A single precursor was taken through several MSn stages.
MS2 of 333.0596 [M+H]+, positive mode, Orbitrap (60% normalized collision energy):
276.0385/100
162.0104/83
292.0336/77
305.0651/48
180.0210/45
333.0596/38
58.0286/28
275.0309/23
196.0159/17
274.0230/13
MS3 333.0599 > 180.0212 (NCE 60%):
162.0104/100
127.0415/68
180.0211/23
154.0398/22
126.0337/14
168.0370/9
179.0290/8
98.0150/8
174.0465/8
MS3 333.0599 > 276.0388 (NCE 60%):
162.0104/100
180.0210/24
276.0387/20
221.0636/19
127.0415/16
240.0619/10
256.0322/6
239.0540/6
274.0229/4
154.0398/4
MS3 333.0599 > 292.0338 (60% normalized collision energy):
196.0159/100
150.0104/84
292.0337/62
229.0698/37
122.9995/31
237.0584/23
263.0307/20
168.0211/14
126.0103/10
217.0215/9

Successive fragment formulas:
C17H12ClF2N2O+ -(C2H3NO)-> C15H9ClF2N+
C17H12ClF2N2O+ -(C2H3N)-> C15H9ClF2NO+
formula	C17H11ClF2N2O
smiles	CNC(=O)c1cc(-c2c(F)cccc2F)nc2ccc(Cl)cc12
